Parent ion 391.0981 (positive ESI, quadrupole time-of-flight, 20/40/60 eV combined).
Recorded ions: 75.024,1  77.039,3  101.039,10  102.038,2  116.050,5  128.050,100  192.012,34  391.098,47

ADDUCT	[M+H]+
FORMULA	C19H14N6O2S
SMILES	N#Cc1ccc(Cn2cnc(NS(=O)(=O)c3cccc4cccnc34)n2)cc1
